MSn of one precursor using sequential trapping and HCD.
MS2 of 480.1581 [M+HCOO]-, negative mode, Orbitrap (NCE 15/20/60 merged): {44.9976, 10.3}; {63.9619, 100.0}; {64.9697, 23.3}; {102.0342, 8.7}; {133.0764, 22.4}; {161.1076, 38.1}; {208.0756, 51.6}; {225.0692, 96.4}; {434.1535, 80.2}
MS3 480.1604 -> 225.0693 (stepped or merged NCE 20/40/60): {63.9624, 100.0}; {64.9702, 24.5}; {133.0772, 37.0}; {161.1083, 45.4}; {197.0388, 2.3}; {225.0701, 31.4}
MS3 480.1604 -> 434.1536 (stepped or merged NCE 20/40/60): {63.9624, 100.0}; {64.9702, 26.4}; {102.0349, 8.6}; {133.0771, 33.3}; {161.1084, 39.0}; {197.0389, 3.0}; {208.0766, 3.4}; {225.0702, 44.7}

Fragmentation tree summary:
C25H26N3O5S- -(C15H13NO3)-> C10H13N2O2S-
C25H26N3O5S- -(CH2O2)-> C24H24N3O3S-
1. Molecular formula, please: C24H25N3O3S
2. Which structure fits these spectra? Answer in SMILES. Cc1ccc(N2CCCS2(=O)=O)cc1NC(=O)NC(c1ccccc1)c1ccccc1
